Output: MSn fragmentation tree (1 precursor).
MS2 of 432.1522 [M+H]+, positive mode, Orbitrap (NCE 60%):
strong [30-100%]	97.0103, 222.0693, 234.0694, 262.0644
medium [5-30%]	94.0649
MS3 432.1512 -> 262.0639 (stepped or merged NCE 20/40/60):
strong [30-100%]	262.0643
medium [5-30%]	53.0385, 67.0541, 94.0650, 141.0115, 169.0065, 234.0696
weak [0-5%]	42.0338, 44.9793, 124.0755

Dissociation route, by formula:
C20H26N5O2S2+ -(C8H14N2S)-> C12H12N3O2S+
{"formula": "C20H25N5O2S2", "smiles": "O=C(CSc1ccc(N2CCCC(C(=O)NC3CC3)C2)nn1)NCc1cccs1", "name": "N-CYCLOPROPYL-1-{6-[({[(THIOPHEN-2-YL)METHYL]CARBAMOYL}METHYL)SULFANYL]PYRIDAZIN-3-YL}PIPERIDINE-3-CARBOXAMIDE"}
